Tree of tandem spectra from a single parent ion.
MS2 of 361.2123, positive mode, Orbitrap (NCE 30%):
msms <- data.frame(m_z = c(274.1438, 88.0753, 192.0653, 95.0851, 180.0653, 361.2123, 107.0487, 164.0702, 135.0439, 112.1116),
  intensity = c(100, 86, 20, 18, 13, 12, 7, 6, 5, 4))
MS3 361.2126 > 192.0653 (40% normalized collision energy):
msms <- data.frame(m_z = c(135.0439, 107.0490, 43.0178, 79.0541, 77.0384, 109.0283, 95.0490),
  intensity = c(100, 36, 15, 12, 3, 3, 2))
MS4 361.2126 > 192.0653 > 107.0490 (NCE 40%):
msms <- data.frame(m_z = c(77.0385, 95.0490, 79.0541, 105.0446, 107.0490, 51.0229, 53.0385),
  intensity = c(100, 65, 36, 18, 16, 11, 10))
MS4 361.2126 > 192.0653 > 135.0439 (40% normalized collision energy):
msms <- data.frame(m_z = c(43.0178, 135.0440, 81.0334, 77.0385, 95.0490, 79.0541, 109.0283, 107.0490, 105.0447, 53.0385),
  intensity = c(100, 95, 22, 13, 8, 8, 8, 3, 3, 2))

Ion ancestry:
C20H29N2O4+ -(C10H19NO)-> C10H10NO3+ -(C3H3NO2)-> C7H7O+
C20H29N2O4+ -(C10H19NO)-> C10H10NO3+ -(C2H3NO)-> C8H7O2+
{"adduct": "[M+H]+", "formula": "C20H28N2O4", "name": "N-{[1-(morpholin-4-yl)cyclohexyl]methyl}-2,3-dihydro-1,4-benzodioxine-2-carboxamide", "smiles": "O=C(NCC1(N2CCOCC2)CCCCC1)C1COc2ccccc2O1"}
